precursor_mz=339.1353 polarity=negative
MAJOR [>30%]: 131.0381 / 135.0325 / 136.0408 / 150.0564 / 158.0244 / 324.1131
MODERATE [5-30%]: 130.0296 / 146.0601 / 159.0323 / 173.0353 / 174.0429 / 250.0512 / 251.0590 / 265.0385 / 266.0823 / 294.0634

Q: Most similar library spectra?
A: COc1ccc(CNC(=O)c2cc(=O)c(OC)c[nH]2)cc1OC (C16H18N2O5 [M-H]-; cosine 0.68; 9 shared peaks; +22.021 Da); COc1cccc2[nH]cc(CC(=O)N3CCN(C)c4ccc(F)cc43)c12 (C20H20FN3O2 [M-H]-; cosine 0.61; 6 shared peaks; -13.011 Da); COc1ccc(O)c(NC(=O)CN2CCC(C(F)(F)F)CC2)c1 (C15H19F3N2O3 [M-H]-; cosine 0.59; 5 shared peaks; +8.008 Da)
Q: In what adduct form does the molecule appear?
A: [M-H]-
Q: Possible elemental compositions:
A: C19H20N2O4 (+0.8 ppm), C12H17F5N6 (-2.7 ppm), C18H25ClO4 (-4.6 ppm), C9H19ClF2N10 (-7.3 ppm), C16H24N2O4S (-9.1 ppm); 64 CHNOPSFCl formulas within 10 ppm
Q: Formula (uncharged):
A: C19H20N2O4
Q: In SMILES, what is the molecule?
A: COc1ccc2[nH]cc(C(=O)NCc3cccc(OC)c3OC)c2c1
Q: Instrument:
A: Bruker timsTOF Pro 2
Q: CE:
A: 40 eV
Q: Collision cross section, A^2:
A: 188.7
